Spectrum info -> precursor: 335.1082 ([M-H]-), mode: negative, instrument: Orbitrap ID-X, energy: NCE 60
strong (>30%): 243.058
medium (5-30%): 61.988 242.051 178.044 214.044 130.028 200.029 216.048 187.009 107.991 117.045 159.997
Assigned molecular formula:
C17H16N6S
Top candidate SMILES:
CCc1nc(Nc2cnn(Cc3ccccn3)c2)c2ccsc2n1
